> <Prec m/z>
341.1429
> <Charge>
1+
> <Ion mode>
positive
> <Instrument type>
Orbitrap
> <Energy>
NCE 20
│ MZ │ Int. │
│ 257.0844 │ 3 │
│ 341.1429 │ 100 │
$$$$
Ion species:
[M+H]+
Which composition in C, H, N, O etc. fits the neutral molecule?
C18H20N4OS
Structural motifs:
nitrile; thioether; benzene ring; pyrimidine
Structure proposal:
CSc1nc(NCC2CCCO2)c(C#N)c(-c2ccc(C)cc2)n1
